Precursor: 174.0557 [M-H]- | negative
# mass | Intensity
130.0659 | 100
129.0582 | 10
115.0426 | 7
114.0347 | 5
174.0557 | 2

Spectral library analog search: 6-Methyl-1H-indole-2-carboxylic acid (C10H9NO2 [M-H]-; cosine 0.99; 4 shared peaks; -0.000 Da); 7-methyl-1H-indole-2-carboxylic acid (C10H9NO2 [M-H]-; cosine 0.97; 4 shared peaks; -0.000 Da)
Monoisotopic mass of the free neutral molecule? 175.0633
Deduce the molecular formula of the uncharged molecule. C10H9NO2
Which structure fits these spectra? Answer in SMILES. Cc1cccc2[nH]c(C(=O)O)cc12
Instrument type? Orbitrap ID-X, MSn scans merged into one pseudo-MS2
Which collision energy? NCE 20/30/40/60 merged
